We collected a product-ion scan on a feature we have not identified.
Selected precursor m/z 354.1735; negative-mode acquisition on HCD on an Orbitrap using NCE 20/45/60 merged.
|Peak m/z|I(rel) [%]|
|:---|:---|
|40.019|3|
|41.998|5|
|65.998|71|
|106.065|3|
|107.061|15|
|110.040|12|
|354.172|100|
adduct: [M-H]-
formula: C19H22FN5O
smiles: N1C(=O)C(C#N)C2(CCCC2)N=C1N1CCN(c2ccccc2F)CC1
